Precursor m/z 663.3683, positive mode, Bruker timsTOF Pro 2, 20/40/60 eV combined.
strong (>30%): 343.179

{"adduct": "[2M+Na]+", "neutral_mass": "320.1900", "formula": "C18H25FN2O2", "rdbe": "7"}
